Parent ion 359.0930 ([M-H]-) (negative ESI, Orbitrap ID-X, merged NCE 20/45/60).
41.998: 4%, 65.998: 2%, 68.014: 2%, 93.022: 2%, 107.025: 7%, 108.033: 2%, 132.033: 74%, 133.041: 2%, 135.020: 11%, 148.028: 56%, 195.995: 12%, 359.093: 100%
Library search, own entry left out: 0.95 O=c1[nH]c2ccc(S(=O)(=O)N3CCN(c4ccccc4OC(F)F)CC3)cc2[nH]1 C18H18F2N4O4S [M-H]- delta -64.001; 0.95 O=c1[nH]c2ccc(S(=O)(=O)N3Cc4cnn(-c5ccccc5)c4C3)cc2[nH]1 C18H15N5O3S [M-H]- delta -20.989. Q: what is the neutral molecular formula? C15H16N6O3S. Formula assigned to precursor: C15H15N6O3S-. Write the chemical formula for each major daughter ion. 195.995 C7H4N2O3S-; 41.998 CNO-. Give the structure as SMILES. c1cc2[nH]c(=O)[nH]c2cc1S(=O)(=O)N1CCN(c2cccnn2)CC1.
